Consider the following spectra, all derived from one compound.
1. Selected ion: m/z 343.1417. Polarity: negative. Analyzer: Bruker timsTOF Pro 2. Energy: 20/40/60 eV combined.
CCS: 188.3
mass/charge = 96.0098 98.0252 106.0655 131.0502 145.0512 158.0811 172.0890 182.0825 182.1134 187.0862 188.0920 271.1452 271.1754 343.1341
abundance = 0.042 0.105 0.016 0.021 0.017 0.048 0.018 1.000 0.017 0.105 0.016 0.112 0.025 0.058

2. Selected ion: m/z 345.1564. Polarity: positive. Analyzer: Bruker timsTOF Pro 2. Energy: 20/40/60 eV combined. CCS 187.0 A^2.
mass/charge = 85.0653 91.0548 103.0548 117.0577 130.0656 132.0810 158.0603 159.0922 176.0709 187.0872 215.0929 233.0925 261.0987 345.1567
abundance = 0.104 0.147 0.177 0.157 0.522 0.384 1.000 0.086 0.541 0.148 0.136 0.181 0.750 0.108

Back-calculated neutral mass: 344.1490 from 343.1417 as [M-H]-; 344.1491 from 345.1564 as [M+H]+.
formula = C17H20N4O4
fragments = from the [M-H]- precursor, 158.0811 C7H12NO3-, 98.0252 C4H4NO2-, 96.0098 C4H2NO2-
smiles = c1c(C)cccc1-n1cc(C(=O)N(CC(=O)O)C2CCOCC2)nn1
